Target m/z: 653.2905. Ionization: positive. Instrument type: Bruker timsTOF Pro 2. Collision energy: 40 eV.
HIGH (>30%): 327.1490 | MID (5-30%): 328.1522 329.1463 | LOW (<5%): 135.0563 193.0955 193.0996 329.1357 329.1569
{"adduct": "[2M+H]+", "neutral_mass": "326.1413", "formula": "C14H22N4O3S", "smiles": "CS(=O)(=O)NCC1CCN(C(=O)c2n[nH]c3c2CCC3)CC1"}
